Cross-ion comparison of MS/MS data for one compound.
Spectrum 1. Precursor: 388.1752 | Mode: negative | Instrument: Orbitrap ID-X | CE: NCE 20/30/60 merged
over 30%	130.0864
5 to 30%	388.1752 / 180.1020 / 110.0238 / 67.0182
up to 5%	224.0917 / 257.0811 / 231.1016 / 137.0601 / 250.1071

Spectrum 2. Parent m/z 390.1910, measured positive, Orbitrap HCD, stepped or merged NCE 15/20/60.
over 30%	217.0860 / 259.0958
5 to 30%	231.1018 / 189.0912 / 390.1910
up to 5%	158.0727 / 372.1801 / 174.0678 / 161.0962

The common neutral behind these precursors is 389.1825 from 388.1752 as [M-H]-, 389.1837 from 390.1910 as [M+H]+.
Which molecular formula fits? C21H27NO6. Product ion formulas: from the [M+H]+ precursor, 259.0958 C15H15O4+, 231.1018 C14H15O3+, 217.0860 C13H13O3+, 189.0912 C12H13O2+. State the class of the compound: Organic acids and derivatives > Carboxylic acids and derivatives > Amino acids, peptides, and analogues. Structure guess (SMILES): COc1ccc2c(C)c(CCC(=O)NC(CC(C)C)C(=O)O)c(=O)oc2c1C. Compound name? EiM07-28543.
